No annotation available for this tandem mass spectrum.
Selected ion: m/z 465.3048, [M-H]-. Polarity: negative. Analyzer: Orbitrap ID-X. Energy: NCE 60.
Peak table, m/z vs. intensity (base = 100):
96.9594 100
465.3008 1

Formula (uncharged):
C27H46O4S
Assigned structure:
CC(C)CCCC(C)C1CCC2C3CC=C4CC(OS(=O)(=O)O)CCC4(C)C3CCC12C
Identity:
Cholesterol sulfate
Which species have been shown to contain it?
Homo sapiens
